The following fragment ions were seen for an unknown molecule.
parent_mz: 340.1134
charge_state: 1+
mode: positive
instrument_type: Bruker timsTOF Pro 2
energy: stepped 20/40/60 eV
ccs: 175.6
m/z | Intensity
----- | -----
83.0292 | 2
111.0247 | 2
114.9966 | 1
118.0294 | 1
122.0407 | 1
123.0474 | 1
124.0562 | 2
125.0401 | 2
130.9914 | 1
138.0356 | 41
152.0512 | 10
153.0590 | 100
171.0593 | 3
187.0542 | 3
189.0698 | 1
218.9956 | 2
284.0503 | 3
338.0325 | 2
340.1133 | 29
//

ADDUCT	[M+H]+
FORMULA	C15H18FN3O3S
SMILES	CCC(C)n1cnc(S(=O)(=O)N2CCOc3cccc(F)c32)c1
NAME	4-{[1-(butan-2-yl)-1H-imidazol-4-yl]sulfonyl}-5-fluoro-3,4-dihydro-2H-1,4-benzoxazine
